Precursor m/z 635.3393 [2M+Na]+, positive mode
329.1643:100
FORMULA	C17H23FN2O2
PRECURSOR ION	C34H46F2N4NaO4+
INSTRUMENT	Bruker timsTOF Pro 2
COLLISION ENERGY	20/40/60 eV combined
CCS	242.9
